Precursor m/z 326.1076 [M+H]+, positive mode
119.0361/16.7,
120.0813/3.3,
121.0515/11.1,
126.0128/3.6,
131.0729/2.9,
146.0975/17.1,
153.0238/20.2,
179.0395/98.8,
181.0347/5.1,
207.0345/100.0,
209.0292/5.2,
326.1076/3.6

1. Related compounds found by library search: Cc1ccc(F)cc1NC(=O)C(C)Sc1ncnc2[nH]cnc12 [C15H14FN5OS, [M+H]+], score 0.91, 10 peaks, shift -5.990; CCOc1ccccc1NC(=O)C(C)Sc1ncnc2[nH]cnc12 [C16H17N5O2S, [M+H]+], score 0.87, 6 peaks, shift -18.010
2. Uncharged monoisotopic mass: 325.0997
3. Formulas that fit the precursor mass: C16H15N5OS (+1.8 ppm), C8H19F3N3O5P (-3.4 ppm), C12H17F2NO7 (+9.3 ppm), C14H25Cl2NOS (-9.4 ppm); 59 CHNOPSFCl formulas within 10 ppm
4. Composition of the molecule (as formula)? C16H15N5OS
5. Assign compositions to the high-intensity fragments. 207.0345 C8H7N4OS+, 179.0395 C7H7N4S+, 153.0238 C5H5N4S+
6. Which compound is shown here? 1-(2,3-dihydro-1H-indol-1-yl)-2-(9H-purin-6-ylsulfanyl)propan-1-one
7. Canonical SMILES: CC(Sc1ncnc2[nH]cnc12)C(=O)N1CCc2ccccc21
8. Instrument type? Bruker timsTOF Pro 2
9. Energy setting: stepped 20/40/60 eV
10. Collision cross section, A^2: 176.8
